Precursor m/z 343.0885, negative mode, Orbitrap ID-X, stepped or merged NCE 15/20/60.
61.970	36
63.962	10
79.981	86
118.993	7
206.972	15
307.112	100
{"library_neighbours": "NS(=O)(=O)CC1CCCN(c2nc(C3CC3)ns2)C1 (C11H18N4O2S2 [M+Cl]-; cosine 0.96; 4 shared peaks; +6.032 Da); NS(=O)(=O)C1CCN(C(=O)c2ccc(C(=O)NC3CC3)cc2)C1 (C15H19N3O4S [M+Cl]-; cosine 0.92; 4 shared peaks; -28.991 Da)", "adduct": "[M+Cl]-", "neutral_mass": "308.1195", "formula": "C15H20N2O3S", "fragments": "307.112 C15H19N2O3S-; 79.981 H2NO2S-; 63.962 O2S-; 61.970 NOS-", "neutral_losses": "ClH (hydrogen chloride) to 307.112", "smiles": "Cc1cccc(C2(C(=O)N3CCC(S(N)(=O)=O)C3)CC2)c1"}
